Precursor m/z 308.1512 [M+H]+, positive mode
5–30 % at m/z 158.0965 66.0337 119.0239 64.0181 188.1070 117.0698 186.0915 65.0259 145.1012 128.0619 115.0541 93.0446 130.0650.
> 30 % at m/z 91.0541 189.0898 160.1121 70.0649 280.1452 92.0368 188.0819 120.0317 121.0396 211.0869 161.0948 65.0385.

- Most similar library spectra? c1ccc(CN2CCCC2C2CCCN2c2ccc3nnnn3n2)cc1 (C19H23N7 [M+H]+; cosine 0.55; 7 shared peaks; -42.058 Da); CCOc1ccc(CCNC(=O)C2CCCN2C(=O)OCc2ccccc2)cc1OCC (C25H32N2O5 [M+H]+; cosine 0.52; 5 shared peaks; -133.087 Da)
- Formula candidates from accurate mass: C11H22ClF4N3 (+0.3 ppm), C17H17N5O (+2.0 ppm), C13H22FNO6 (+2.6 ppm); 13 CHNOPSFCl formulas within 5 ppm
- Which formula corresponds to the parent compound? C17H17N5O
- Ring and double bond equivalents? 12
- Which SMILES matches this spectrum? O=C(c1ccc2nnnn2c1)N1CCCC1Cc1ccccc1
- MS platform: Orbitrap ID-X, MSn scans merged into one pseudo-MS2
- Which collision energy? stepped or merged NCE 20/30/40/60
